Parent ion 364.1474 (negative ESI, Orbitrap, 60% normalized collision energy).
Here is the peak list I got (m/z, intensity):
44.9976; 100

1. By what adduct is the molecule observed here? [M+HCOO]-
2. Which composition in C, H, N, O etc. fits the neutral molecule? C17H19F2N3O
3. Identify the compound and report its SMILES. C1CC(C(=O)N2CC(n3cnc4ccccc43)C2)CCC1(F)F
